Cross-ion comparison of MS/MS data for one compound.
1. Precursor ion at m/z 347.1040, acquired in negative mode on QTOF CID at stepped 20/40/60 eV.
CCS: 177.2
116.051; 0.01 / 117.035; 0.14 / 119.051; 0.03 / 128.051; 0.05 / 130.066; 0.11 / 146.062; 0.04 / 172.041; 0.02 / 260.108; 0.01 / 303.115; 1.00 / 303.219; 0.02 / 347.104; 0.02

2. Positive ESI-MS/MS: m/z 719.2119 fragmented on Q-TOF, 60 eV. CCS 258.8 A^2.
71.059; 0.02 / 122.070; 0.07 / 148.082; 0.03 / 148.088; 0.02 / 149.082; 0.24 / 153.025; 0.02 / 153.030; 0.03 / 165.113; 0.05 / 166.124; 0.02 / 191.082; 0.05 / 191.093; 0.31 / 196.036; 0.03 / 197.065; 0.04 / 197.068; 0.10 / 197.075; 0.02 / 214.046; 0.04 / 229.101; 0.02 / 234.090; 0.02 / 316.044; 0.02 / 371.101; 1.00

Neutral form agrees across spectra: 348.1113 from 347.1040 as [M-H]-; 348.1113 from 719.2119 as [2M+Na]+.
Formula	C20H16N2O4
Fragments	from the [M-H]- precursor, 303.115 C19H15N2O2-, 146.062 C9H8NO-, 130.066 C9H8N-, 128.051 C9H6N-, 117.035 C8H5O-
Smiles	O=C(Cc1c[nH]c2ccccc12)NCc1c(C(=O)O)oc2ccccc12
